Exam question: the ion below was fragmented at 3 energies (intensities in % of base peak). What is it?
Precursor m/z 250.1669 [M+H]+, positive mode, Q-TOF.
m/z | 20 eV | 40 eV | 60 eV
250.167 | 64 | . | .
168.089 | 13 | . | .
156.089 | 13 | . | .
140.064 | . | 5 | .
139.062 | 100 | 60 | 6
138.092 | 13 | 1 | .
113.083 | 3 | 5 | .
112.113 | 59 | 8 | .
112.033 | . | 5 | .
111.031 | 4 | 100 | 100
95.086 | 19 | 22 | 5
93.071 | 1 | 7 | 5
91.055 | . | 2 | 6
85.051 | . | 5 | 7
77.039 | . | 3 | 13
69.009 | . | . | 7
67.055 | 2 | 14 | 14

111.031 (C3H3N4O+) becomes the base peak at high energy, while 139.062 (C5H7N4O+) holds that role at low energy.
{"fragments": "168.089 C6H10N5O+; 156.089 C5H10N5O+; 139.062 C5H7N4O+; 138.092 C8H12NO+; 112.113 C7H14N+; 111.031 C3H3N4O+; 95.086 C7H11+; 77.039 C6H5+", "formula": "C12H19N5O", "smiles": "CCn1cc(NC(=O)N2CCCC3(CC3)C2)nn1", "name": "N-(1-ethyl-1H-1,2,3-triazol-4-yl)-5-azaspiro[2.5]octane-5-carboxamide"}
